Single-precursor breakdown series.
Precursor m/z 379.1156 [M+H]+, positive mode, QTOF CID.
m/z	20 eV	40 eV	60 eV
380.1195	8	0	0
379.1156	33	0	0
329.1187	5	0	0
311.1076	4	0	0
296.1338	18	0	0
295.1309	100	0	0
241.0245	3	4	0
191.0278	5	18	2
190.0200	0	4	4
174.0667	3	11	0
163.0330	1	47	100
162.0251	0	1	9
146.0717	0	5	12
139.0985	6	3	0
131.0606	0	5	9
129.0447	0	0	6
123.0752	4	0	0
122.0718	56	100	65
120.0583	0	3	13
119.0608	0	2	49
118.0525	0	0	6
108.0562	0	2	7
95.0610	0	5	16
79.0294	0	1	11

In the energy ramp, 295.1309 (C15H15N6O+) starts as the base peak and 163.0330 (C8H7N2S+) ends as it.
What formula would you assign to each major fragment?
295.1309 C15H15N6O+; 191.0278 C9H7N2OS+; 174.0667 C9H8N3O+; 163.0330 C8H7N2S+; 146.0717 C8H8N3+; 122.0718 C6H8N3+; 119.0608 C7H7N2+; 79.0294 C4H3N2+
Give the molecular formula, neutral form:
C16H16F2N6OS
Resolved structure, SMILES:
FC(F)Sc1nc2ccccc2n1CC(=O)NCCNc1cnccn1
Proper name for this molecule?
2-{2-[(difluoromethyl)sulfanyl]-1H-1,3-benzodiazol-1-yl}-N-{2-[(pyrazin-2-yl)amino]ethyl}acetamide
